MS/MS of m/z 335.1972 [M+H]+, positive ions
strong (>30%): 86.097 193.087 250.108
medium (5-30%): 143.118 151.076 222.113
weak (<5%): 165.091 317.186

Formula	C18H26N2O4
Fragments	250.108 C13H16NO4+, 193.087 C11H13O3+, 86.097 C5H12N+
Groups	amide; methoxy; benzene ring; piperidine
Smiles	COc1ccc(OC)c(CCC(=O)NCC(=O)N2CCCCC2)c1
Name	3-(2,5-dimethoxyphenyl)-N-[2-oxo-2-(piperidin-1-yl)ethyl]propanamide
Instrument	Bruker timsTOF Pro 2
Collision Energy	20 eV
Ccs	179.3
